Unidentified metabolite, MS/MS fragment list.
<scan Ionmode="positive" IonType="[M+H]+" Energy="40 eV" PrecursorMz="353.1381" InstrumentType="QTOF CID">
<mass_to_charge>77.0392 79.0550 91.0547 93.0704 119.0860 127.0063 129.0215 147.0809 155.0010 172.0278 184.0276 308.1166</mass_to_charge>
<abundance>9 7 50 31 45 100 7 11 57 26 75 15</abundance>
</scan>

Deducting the [M+H]+ adduct from the precursor gives 353.1381 - 1.0073 = 352.1308 Da.
Accurate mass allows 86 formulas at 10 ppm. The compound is C16H21ClN4O3 (+1.7 ppm, 8 rings plus double bonds).
Diagnostic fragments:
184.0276 C7H7ClN3O+, loss of C9H15NO2
155.0010 C6H4ClN2O+, loss of C10H18N2O2
127.0063 C5H4ClN2+, loss of C11H18N2O3
119.0860 C9H11+, loss of C7H11ClN4O3
91.0547 C7H7+, loss of C9H15ClN4O3
Portions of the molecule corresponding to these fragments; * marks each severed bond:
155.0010 *C(=O)c1nc(C)ncc1Cl
127.0063 *c1nc(C)ncc1Cl
Solution: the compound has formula C16H21ClN4O3 and SMILES Cc1ncc(Cl)c(C(=O)N2CCC(C3CCC(C(N)=O)O3)CC2)n1.
